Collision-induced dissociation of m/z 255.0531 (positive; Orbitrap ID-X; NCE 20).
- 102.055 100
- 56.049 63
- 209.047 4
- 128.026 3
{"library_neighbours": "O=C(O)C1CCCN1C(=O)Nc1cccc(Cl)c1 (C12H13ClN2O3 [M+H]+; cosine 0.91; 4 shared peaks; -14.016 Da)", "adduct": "[M+H]+", "formula": "C11H11ClN2O3", "fragments": "209.047 C10H10ClN2O+, 128.026 C6H7ClN+, 102.055 C4H8NO2+, 56.049 C3H6N+", "groups": "carboxylic acid; urea; benzene ring; aryl chloride", "smiles": "O=C(Nc1ccc(Cl)cc1)NC1(C(=O)O)CC1"}
